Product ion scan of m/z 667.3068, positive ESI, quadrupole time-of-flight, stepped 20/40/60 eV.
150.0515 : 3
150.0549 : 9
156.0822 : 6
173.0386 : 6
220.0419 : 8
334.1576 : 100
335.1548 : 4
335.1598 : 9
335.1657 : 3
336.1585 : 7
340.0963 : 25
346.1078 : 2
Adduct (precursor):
[2M+H]+
Provide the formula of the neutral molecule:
C17H23N3O2S
Assigned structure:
CNCC1CCN(S(=O)(=O)c2c(C)cc(C)c3cccnc23)C1
